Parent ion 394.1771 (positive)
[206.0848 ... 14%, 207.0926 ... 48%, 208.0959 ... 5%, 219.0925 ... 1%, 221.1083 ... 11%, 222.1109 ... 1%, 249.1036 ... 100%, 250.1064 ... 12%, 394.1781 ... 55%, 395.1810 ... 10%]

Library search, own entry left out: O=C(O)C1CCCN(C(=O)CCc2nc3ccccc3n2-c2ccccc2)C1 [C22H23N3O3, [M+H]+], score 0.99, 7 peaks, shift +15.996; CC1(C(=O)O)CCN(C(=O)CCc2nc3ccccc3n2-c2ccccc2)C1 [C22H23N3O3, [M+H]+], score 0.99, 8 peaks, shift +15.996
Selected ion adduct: [M+H]+
Empirical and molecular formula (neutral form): C22H23N3O4
Which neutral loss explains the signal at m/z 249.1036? C6H11NO3
Structure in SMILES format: O=C(O)CC1CN(C(=O)CCc2nc3ccccc3n2-c2ccccc2)CCO1
Which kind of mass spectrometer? Bruker timsTOF Pro 2
CE: stepped 20/40/60 eV
Collision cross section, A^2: 194.6
